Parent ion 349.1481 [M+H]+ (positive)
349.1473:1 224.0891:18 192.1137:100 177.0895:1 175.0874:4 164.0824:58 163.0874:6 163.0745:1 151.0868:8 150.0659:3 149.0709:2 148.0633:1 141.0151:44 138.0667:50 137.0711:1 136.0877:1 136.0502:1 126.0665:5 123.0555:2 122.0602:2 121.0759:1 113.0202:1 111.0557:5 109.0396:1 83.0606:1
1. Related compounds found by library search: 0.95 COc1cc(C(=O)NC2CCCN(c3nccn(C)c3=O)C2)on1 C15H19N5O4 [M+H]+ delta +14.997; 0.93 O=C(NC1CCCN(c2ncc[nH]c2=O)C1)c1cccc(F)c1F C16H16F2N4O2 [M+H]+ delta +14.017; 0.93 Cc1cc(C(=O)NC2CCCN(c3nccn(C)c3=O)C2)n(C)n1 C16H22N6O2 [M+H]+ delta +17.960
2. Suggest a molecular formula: C17H18F2N4O2
3. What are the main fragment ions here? 164.0824 C8H10N3O+; 141.0151 C7H3F2O+; 138.0667 C6H8N3O+
4. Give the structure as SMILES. Cn1ccnc(N2CCCC(NC(=O)c3cccc(F)c3F)C2)c1=O
5. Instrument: Bruker timsTOF Pro 2
6. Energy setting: 40 eV
7. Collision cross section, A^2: 176.7
